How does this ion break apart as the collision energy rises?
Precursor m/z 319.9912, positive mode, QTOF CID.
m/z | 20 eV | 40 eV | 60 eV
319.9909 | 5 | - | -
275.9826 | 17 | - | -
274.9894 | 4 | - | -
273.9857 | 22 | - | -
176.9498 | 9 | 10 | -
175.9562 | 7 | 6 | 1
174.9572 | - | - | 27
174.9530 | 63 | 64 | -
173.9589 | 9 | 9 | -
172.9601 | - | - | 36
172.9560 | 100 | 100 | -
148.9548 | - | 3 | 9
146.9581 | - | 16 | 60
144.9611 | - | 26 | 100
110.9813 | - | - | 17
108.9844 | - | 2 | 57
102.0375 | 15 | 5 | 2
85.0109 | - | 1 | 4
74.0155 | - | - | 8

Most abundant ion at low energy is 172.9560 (C7H3Cl2O+); at high energy it is 144.9611 (C6H3Cl2+).
Adduct: [M+H]+
Formula: C12H11Cl2NO3S
Smiles: O=C(NC1(C(=O)O)CCSC1)c1cccc(Cl)c1Cl
